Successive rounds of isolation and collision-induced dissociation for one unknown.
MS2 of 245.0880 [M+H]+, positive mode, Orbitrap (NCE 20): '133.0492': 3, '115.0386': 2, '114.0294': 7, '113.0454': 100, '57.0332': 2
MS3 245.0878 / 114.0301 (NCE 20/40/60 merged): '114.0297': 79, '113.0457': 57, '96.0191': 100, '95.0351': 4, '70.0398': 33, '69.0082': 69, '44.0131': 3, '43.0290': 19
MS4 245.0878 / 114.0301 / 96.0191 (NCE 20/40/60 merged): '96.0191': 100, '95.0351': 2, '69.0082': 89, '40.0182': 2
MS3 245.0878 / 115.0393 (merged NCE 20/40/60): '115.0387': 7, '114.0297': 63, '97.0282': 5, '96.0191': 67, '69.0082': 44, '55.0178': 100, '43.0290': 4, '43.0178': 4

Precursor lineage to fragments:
C8H13N4O5+, minus C3H6N4O2 gives C5H7O3+
1. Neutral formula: C8H12N4O5
2. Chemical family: Triazole ribonucleosides and ribonucleotides
3. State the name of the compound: ribavirin
4. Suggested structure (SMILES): NC(=O)c1ncn(C2OC(CO)C(O)C2O)n1
